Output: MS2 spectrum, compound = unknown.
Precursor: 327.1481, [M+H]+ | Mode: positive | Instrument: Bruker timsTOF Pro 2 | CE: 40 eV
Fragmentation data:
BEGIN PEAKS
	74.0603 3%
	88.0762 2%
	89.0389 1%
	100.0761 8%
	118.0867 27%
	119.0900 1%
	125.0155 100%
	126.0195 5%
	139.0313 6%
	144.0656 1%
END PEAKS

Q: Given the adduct [M+H]+, what is the neutral mass? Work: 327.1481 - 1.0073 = 326.1408 Da.
Even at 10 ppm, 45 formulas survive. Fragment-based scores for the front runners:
C14H22N4O3S -1.3 ppm, 100%
C12H16F2N8O -2.1 ppm, 99%
C16H23ClN2O3 +3.4 ppm, 99%
No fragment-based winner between C16H23ClN2O3 and C14H22N4O3S; C16H23ClN2O3 is assigned (+3.4 ppm, RDBE 6).
Annotated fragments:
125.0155 C7H6Cl+, loss of C9H18N2O3; chlorobenzyl
118.0867 C5H12NO2+, loss of C11H12ClNO
100.0761 C5H10NO+, loss of C11H14ClNO2; methylene-morpholinium
The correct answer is N-[1-(2-chlorophenyl)-2-methylpropyl]-2-(hydroxymethyl)morpholine-4-carboxamide, C16H23ClN2O3, SMILES c1(Cl)ccccc1C(NC(=O)N1CCOC(CO)C1)C(C)C.
